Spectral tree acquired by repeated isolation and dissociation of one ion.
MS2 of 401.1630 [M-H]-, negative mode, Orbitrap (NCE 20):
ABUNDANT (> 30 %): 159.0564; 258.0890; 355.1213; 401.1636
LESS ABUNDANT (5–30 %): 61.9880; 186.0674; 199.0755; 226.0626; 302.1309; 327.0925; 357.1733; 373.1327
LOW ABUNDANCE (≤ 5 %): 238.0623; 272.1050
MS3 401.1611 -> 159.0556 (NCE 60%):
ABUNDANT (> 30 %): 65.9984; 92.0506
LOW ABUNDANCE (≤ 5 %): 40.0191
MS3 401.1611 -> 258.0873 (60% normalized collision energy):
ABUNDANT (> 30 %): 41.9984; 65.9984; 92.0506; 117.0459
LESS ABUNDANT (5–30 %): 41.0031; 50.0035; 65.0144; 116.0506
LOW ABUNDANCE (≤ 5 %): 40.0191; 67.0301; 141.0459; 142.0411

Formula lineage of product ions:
C23H21N4O3- -(C10H9N)-> C13H12N3O3-
Elemental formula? C23H22N4O3. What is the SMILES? CCOC(=O)c1nn(-c2ccccc2)c(=O)cc1NCCc1c[nH]c2ccccc12.
